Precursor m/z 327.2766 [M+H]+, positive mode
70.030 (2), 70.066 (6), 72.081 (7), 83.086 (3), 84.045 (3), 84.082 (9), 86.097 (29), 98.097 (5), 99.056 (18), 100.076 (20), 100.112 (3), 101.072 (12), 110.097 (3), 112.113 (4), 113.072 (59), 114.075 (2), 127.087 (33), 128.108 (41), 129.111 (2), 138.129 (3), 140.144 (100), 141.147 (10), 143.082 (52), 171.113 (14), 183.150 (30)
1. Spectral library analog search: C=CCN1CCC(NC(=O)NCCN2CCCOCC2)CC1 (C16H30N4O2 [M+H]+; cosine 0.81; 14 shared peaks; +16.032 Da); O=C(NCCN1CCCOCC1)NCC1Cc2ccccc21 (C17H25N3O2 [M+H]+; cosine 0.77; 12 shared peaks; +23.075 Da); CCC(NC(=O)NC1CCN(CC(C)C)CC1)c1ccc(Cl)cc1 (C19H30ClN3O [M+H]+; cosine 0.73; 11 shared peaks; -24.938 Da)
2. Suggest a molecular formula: C17H34N4O2
3. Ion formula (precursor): C17H35N4O2+
4. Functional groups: tertiary amine; urea
5. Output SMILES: C1CCCCCN1CC(C)NC(=O)NCCN1CCCOCC1
6. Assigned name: 3-[1-(azepan-1-yl)propan-2-yl]-1-[2-(1,4-oxazepan-4-yl)ethyl]urea
7. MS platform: Bruker timsTOF Pro 2
8. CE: 60 eV
